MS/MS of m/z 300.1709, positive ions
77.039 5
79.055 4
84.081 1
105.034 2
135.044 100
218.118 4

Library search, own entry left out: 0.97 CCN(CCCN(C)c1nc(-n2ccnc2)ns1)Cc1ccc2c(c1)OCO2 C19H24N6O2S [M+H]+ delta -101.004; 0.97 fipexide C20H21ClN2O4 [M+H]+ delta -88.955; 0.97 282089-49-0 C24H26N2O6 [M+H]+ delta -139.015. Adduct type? [M+H]+. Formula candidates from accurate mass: C17H21N3O2 (+0.8 ppm), C10H18FN9O (+6.0 ppm), C11H26ClN3O4 (+8.2 ppm), C12H27FNO4P (-8.5 ppm), C10H26N3O5P (+8.7 ppm); 23 CHNOPSFCl formulas within 10 ppm. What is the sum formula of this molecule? C17H21N3O2. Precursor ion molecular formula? C17H22N3O2+. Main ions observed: 218.118 C13H16NO2+, 135.044 C8H7O2+, 77.039 C6H5+. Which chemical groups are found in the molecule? tertiary amine, benzene ring, piperidine, pyrazole. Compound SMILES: C1CC(n2cc(C)cn2)CN(Cc2cccc3c2OCO3)C1. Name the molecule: 1-[(1,3-dioxaindan-4-yl)methyl]-3-(4-methyl-1H-pyrazol-1-yl)piperidine. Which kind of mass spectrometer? Bruker timsTOF Pro 2. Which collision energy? 40 eV. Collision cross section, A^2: 170.0.
